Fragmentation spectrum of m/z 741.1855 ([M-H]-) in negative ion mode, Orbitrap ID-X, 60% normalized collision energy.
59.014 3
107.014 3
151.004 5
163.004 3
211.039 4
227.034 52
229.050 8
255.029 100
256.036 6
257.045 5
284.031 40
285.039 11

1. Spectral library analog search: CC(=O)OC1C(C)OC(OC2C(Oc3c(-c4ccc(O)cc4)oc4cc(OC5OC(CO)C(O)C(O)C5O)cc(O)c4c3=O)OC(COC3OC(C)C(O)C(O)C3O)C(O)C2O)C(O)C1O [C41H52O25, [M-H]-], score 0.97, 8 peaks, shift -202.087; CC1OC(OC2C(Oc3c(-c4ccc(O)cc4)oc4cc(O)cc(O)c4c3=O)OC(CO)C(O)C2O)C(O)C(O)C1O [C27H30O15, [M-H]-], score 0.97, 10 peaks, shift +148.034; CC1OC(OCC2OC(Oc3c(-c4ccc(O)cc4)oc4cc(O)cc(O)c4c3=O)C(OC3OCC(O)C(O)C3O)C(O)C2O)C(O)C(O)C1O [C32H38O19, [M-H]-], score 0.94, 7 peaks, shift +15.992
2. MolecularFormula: C32H38O20
3. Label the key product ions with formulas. 285.039 C15H9O6-; 284.031 C15H8O6-; 256.036 C14H8O5-; 255.029 C14H7O5-; 151.004 C7H3O4-
4. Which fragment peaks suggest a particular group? 151.004 = flavonoid A-ring RDA ion (1,3A-), 59.014 = acetate or sugar cross-ring ion
5. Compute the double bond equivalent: 14
6. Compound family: Flavonoids / Flavonoid glycosides
7. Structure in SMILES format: O=c1c(OC2OC(CO)C(O)C(OC3OC(CO)C(O)C(O)C3OC3OCC(O)C(O)C3O)C2O)c(-c2ccc(O)cc2)oc2cc(O)cc(O)c12
